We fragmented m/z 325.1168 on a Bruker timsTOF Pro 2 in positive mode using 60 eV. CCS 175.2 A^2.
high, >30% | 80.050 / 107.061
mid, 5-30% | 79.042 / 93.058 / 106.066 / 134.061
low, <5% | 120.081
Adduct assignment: [M+H]+
What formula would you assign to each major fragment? 134.061 C8H8NO+; 107.061 C6H7N2+; 93.058 C6H7N+; 80.050 C5H6N+; 79.042 C5H5N+
Give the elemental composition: C16H15F3N2O2
Deduced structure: CC(Oc1ccccc1C(F)(F)F)C(=O)NCc1ccncc1
